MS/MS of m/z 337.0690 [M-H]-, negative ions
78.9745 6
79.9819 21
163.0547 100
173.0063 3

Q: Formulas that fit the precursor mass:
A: C15H18N2O3S2 (+1.2 ppm), C10H18F3O7P (+6.1 ppm), C9H12F2N6O6 (-7.0 ppm), C8H18F3N4O3PS (-7.9 ppm); 108 CHNOPSFCl formulas within 10 ppm
Q: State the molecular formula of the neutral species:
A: C15H18N2O3S2
Q: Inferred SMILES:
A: NS(=O)(=O)C1CCCN(C(=O)Cc2csc3ccccc23)C1
Q: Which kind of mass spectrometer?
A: Bruker timsTOF Pro 2
Q: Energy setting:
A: 40 eV
Q: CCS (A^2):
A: 177.0
